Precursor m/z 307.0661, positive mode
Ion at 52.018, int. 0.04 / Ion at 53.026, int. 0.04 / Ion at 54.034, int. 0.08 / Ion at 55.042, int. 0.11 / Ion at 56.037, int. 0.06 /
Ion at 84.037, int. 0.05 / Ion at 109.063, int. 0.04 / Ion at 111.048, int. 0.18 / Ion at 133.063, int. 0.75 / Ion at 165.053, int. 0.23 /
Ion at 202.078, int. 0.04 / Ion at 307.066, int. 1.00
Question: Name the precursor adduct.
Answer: [M+H]+
Question: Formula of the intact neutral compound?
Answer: C13H11FN4O2S
Question: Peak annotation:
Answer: 133.063 C7H7N3+
Question: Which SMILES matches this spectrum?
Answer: Cc1nnc2ccc(S(=O)(=O)Nc3ccc(F)cc3)cn12
Question: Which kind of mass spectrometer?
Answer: Orbitrap ID-X, MSn scans merged into one pseudo-MS2
Question: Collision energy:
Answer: merged NCE 20/40/45/60
